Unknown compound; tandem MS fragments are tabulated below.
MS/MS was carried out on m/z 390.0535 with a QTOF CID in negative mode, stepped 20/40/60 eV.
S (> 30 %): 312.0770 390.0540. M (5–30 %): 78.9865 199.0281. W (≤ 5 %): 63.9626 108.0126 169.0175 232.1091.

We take [M-H]-, so the intact neutral weighs 390.0535 + 1.0073 = 391.0608 Da.
Formula: C14H18ClN3O6S, +0.7 ppm, RDBE 7 (one of 193 candidates at 10 ppm).
Working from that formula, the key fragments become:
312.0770 C13H15ClN3O4-, loss of CH2O2S
199.0281 C8H8ClN2O2-, loss of C6H9NO4S
169.0175 C7H6ClN2O-, loss of C7H11NO5S
108.0126 C2H6NO2S-, loss of C12H11ClN2O4
78.9865 CH3O2S-, loss of C13H14ClN3O4
The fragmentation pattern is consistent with S(C)(=O)(=O)N(CC(=O)O)CC1CN(C(=O)c2ccc(Cl)cn2)CCO1, formula C14H18ClN3O6S.
